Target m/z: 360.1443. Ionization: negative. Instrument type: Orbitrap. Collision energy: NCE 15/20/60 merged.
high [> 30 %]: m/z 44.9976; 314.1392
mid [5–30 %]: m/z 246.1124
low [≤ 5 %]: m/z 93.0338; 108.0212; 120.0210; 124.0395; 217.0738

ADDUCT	[M+HCOO]-
NEUTRAL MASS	315.1471
PRECURSOR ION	C19H22NO6-
FRAGMENTS	314.1392 C18H20NO4-, 246.1124 C14H16NO3-, 120.0210 C7H4O2-
NEUTRAL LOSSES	CH2O2 (formic acid from the adduct) to 314.1392
FORMULA	C18H21NO4
RDBE	9
GROUPS	amide; alcohol; benzene ring; furan
SMILES	CCOc1ccc(C(=O)NCC(O)(c2ccco2)C2CC2)cc1
